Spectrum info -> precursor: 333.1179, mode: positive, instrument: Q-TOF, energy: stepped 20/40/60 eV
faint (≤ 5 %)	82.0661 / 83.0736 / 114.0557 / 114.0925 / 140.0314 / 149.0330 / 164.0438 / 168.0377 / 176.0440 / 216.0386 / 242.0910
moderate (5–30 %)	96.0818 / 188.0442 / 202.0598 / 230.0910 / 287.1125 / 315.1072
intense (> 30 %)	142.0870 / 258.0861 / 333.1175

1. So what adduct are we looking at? [M+H]+
2. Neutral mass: 332.1096
3. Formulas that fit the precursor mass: C13H15F3N4O3 (+3.0 ppm), C13H18ClF5N2 (+8.3 ppm), C13H21N2O6P (-9.3 ppm); 72 CHNOPSFCl formulas within 10 ppm
4. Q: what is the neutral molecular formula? C13H15F3N4O3
5. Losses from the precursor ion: CH2O2 (formic acid (or H2O + CO)) to 287.1125
6. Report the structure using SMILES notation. O=C(O)CN1CCCCC(Nc2ccc(C(F)(F)F)nn2)C1=O
